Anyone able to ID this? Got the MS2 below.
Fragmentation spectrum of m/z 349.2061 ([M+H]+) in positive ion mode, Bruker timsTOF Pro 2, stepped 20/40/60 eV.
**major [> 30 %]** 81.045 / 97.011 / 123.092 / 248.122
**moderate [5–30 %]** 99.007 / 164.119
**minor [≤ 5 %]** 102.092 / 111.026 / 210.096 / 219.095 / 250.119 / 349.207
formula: C18H28N4OS
smiles: c1(C(CNCc2cnn(CCC)c2)N2CCOC(C)C2)cccs1
